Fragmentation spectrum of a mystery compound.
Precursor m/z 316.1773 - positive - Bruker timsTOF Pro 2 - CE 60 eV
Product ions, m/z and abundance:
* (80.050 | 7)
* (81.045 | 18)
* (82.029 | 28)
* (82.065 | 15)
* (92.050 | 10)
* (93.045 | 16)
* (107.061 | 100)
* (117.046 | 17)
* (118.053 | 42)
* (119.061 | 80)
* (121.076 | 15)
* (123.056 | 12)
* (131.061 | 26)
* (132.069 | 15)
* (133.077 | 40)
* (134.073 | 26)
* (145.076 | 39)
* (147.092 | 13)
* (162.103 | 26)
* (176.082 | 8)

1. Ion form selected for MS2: [M+H]+
2. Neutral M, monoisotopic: 315.1695
3. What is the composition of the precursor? C16H22N5O2+
4. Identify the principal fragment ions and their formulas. 119.061 C7H7N2+, 118.053 C7H6N2+, 107.061 C6H7N2+
5. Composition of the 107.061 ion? C6H7N2+
6. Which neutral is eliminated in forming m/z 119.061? C9H15N3O2
7. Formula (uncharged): C16H21N5O2
8. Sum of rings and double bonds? 9
9. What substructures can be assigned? methoxy, aniline nitrogen, piperidine, pyrimidine
10. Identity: 4-methoxy-2-(methoxymethyl)-6-[4-(pyrimidin-2-yl)piperidin-1-yl]pyrimidine
11. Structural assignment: C1CC(c2ncccn2)CCN1c1cc(OC)nc(COC)n1
